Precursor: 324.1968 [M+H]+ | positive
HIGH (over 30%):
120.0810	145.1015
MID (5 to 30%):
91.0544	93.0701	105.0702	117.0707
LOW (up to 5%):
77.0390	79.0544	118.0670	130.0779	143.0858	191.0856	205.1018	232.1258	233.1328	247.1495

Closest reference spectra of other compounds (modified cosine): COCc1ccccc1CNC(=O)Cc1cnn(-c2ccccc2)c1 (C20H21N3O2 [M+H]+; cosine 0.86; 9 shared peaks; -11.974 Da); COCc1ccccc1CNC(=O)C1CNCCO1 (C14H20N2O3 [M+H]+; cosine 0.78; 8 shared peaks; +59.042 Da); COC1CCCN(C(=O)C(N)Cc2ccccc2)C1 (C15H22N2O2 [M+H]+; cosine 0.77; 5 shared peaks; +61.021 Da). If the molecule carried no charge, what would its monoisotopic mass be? 323.1885. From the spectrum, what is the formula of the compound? C21H25NO2. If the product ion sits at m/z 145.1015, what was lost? C10H13NO2. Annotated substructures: amide; methoxy; benzene ring. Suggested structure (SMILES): COCc1ccccc1CNC(=O)Cc1ccc2c(c1)CCCC2. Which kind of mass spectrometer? Bruker timsTOF Pro 2. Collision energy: 40 eV. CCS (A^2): 263.6.
